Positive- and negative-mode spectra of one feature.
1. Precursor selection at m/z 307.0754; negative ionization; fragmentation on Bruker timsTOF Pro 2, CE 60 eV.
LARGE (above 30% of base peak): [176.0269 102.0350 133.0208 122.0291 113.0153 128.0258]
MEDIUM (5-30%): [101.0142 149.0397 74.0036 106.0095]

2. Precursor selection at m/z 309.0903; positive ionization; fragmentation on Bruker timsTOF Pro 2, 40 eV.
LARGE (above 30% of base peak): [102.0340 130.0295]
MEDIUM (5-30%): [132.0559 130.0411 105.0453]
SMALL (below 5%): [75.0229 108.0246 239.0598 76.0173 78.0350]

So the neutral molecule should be 308.0827 from 307.0754 as [M-H]-, 308.0830 from 309.0903 as [M+H]+.
Which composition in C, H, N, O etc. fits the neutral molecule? C15H9FN6O
Note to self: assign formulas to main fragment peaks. from the [M-H]- precursor, 128.0258 C7H2N3-, 106.0095 C6HFN-, 102.0350 C7H4N-
Identify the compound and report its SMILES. N#Cc1ccc(C(=O)Nc2cc(-n3cnnn3)ccc2F)cc1
State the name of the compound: 4-cyano-N-[2-fluoro-5-(1H-1,2,3,4-tetrazol-1-yl)phenyl]benzamide
